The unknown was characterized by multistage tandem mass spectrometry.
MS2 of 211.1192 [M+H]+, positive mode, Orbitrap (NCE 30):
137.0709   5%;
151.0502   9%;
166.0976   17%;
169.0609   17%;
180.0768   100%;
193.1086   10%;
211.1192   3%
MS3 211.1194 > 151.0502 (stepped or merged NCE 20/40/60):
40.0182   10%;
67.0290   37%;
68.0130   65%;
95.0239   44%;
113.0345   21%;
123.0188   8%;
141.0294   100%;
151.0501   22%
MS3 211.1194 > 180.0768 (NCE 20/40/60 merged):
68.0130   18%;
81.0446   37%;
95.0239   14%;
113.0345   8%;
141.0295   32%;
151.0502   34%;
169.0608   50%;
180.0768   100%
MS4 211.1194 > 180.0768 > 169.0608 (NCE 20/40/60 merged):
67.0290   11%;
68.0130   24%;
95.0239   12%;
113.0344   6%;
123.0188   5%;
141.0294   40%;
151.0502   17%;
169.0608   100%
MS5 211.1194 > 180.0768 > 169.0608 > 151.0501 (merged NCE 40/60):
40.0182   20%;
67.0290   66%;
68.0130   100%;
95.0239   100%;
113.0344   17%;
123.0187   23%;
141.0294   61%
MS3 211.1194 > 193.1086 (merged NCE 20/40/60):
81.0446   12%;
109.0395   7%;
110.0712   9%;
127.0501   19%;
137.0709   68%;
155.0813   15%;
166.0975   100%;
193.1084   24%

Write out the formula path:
C9H15N4O2+ -(C2H8N2)-> C7H7N2O2+
C9H15N4O2+ -(CH5N)-> C8H10N3O2+
C9H15N4O2+ -(H2O)-> C9H13N4O+
- Elemental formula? C9H14N4O2
- Structural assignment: CCn1cnc(C(=O)NC)c1C(=O)NC
- Identified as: Etimizol
